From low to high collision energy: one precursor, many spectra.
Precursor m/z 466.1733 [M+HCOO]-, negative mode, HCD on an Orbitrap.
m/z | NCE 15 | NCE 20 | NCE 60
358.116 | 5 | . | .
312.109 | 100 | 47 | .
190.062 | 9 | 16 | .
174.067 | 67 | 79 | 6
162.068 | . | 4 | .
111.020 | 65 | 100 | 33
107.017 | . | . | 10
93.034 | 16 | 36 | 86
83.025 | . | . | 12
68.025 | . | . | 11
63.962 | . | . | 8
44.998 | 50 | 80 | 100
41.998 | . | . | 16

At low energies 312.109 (C15H14N5O3-) dominates the spectrum; 44.998 (CHO2-) does so at high energies.
Composition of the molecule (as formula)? C22H23N5O4. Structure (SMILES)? O=C(NCC(=O)N1CC(n2cc(COc3ccccc3)nn2)C1)OCc1ccccc1.
